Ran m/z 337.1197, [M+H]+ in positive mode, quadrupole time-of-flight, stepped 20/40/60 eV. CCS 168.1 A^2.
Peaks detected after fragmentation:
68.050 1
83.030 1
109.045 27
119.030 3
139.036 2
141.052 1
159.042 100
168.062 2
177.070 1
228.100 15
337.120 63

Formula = C14H19F3N2O2S
Smiles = CCNS(=O)(=O)C1CCN(Cc2ccccc2C(F)(F)F)C1
